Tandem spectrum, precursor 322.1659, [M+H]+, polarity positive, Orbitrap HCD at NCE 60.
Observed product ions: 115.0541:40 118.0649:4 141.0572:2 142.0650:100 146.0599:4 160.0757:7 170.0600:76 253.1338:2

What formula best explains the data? C18H19N5O. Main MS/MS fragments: 170.0600 C11H8NO+, 160.0757 C10H10NO+, 146.0599 C9H8NO+, 142.0650 C10H8N+, 118.0649 C8H8N+. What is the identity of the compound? 2-({1-[4-(1H-pyrrol-1-yl)benzoyl]pyrrolidin-2-yl}methyl)-2H-1,2,3-triazole. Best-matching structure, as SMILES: O=C(c1ccc(-n2cccc2)cc1)N1CCCC1Cn1nccn1.
